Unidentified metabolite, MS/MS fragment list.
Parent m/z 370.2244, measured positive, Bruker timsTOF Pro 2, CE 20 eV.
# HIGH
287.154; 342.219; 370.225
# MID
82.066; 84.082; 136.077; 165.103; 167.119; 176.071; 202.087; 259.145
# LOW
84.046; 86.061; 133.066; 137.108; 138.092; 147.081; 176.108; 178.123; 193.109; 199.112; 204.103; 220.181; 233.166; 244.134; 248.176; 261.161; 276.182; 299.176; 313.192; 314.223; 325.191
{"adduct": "[M+H]+", "formula": "C20H27N5O2", "smiles": "Cc1c(C(=O)N2CCC(Oc3ccccc3)CC2)nnn1C1CCNCC1", "name": "4-[5-methyl-4-(4-phenoxypiperidine-1-carbonyl)-1H-1,2,3-triazol-1-yl]piperidine"}
